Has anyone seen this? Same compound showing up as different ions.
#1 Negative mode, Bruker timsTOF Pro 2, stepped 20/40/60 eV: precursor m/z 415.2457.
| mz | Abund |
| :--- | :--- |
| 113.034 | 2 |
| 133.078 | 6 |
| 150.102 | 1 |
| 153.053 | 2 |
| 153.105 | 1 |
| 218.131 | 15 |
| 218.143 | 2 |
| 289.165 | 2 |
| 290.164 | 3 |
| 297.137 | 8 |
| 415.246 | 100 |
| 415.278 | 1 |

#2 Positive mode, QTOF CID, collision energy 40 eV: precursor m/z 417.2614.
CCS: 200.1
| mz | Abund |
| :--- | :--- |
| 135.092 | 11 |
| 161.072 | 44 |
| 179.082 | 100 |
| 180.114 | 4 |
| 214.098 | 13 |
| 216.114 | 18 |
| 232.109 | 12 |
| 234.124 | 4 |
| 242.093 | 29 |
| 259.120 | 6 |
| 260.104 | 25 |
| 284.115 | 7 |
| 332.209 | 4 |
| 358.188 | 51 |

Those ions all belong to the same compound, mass 416.2530 from 415.2457 as [M-H]-, 416.2541 from 417.2614 as [M+H]+.
Based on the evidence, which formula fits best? C21H32N6O3
Annotate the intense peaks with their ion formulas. from the [M-H]- precursor, 297.137 C16H17N4O2-; 218.131 C12H16N3O-; 133.078 C8H9N2-
SMILES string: CC(C)NC(=O)c1cnn2c1CC(CNC(=O)CCc1nc(C(C)(C)C)no1)CC2
